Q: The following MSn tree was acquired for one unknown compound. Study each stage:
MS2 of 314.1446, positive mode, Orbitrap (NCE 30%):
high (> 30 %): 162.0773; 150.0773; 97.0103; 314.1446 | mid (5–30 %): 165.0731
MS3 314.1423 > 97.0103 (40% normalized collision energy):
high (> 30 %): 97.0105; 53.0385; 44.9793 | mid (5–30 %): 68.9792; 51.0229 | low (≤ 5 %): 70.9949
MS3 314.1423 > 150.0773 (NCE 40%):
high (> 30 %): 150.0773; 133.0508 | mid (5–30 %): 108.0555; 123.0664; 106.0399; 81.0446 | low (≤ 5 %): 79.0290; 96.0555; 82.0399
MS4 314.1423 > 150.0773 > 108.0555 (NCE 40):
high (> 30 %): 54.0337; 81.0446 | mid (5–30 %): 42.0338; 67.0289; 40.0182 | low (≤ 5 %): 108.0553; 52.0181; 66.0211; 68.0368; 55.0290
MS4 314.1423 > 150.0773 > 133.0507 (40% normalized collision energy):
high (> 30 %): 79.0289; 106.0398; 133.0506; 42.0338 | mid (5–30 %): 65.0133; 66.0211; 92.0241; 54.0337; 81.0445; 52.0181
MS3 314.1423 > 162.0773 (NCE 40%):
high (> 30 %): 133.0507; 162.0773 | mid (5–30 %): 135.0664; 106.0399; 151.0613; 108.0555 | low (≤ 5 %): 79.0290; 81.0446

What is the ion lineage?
C16H20N5S+ -(C11H15N5)-> C5H5S+
C16H20N5S+ -(C10H12S)-> C6H8N5+ -(CH2N2)-> C5H6N3+
C16H20N5S+ -(C10H12S)-> C6H8N5+ -(H3N)-> C6H5N4+
C16H20N5S+ -(C9H12S)-> C7H8N5+
Note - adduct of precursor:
[M+H]+
Based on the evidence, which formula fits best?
C16H19N5S
Structure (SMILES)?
Cn1cnc2c(NCC3(c4ccsc4)CCCC3)ncnc21
